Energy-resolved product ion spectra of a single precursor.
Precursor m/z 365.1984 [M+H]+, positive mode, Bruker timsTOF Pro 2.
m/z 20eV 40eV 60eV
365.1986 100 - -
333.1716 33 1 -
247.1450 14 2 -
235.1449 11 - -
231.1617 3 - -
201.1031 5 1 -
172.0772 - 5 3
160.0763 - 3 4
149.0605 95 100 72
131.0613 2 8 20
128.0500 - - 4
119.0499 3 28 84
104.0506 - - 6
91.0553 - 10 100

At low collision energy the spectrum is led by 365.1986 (C21H25N4O2+); at high energy, 91.0553 (C7H7+) takes over.
FRAGMENTS: 333.1716 C20H21N4O+; 247.1450 C14H19N2O2+; 235.1449 C13H19N2O2+; 149.0605 C9H9O2+; 131.0613 C8H7N2+; 119.0499 C8H7O+; 91.0553 C7H7+
FORMULA: C21H24N4O2
SMILES: C1CN(C(=O)c2ccccc2COC)CCN1Cc1nc2ccccc2[nH]1
